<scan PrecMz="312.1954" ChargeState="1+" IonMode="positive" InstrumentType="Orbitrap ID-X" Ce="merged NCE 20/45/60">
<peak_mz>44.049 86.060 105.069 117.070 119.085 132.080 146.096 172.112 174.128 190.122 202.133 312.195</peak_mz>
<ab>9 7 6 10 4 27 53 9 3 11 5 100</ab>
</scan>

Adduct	[M+H]+
Neutral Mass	311.1885
Precursor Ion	C20H26NO2+
Fragments	190.122 C12H16NO+; 172.112 C12H14N+; 146.096 C10H12N+; 132.080 C9H10N+; 117.070 C9H9+; 105.069 C8H9+; 86.060 C4H8NO+; 44.049 C2H6N+
Formula	C20H25NO2
Rdbe	9
Groups	alcohol; tertiary amine; benzene ring
Smiles	c1(OCC(O)CN2CCc3ccccc3C2)c(C)cccc1C
Name	1-(3,4-dihydroisoquinolin-2(1H)-yl)-3-(2,6-dimethylphenoxy)propan-2-ol
